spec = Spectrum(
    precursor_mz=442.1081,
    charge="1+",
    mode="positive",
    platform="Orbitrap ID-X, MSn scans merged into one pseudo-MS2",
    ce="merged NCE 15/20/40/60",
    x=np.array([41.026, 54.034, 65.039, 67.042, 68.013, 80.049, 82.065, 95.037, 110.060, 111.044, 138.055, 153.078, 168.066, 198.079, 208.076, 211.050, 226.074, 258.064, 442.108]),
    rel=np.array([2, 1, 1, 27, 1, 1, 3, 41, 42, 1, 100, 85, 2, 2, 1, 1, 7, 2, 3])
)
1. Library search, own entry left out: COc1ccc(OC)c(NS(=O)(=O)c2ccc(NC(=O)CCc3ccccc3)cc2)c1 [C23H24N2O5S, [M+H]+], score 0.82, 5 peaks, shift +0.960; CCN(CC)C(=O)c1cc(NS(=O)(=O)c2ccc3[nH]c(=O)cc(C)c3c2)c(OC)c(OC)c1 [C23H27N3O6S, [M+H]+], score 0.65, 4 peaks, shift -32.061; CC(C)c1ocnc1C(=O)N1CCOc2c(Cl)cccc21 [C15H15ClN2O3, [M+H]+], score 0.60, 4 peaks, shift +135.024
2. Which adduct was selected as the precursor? [M+H]+
3. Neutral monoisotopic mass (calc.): 441.0995
4. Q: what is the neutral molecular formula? C21H19N3O6S
5. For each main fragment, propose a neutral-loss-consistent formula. 153.078 C8H11NO2+, 138.055 C7H8NO2+, 110.060 C6H8NO+
6. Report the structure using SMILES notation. c12cccnc1N(C)C(=O)c1cc(S(=O)(=O)Nc3cc(OC)ccc3OC)ccc1O2
